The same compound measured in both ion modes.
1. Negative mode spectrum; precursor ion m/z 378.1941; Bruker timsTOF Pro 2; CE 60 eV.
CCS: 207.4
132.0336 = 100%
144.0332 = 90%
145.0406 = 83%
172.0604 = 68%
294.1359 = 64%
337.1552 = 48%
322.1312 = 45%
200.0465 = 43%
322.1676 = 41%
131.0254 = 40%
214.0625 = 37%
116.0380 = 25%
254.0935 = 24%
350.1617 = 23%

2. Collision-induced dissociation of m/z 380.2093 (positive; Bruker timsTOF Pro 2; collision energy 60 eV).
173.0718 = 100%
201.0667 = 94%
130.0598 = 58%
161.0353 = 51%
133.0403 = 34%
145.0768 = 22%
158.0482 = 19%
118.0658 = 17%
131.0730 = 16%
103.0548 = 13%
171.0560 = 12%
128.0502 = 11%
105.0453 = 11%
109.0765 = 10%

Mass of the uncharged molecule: 379.2014 from 378.1941 as [M-H]-; 379.2020 from 380.2093 as [M+H]+.
From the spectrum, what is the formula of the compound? C21H25N5O2
Label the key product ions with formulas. from the [M+H]+ precursor, 201.0667 C11H9N2O2+; 173.0718 C10H9N2O+; 161.0353 C8H5N2O2+; 145.0768 C9H9N2+; 133.0403 C7H5N2O+
Q: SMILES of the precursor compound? CCn1nccc1C1CCN(C(=O)c2ccc3c(c2)[nH]c(=O)n3C2CC2)CC1
What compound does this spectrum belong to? 1-cyclopropyl-5-[4-(1-ethyl-1H-pyrazol-5-yl)piperidine-1-carbonyl]-2,3-dihydro-1H-1,3-benzodiazol-2-one
